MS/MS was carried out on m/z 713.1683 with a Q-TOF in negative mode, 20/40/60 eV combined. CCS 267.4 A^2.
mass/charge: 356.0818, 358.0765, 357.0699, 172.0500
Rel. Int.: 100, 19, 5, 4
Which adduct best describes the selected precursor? [2M-H]-. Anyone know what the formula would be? C18H16ClN3O3. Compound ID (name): 5-[(2S)-2-(4-chlorophenyl)morpholine-4-carbonyl]-2,3-dihydro-1H-1,3-benzodiazol-2-one. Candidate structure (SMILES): C1(c2ccc(Cl)cc2)CN(C(=O)c2ccc3[nH]c(=O)[nH]c3c2)CCO1.
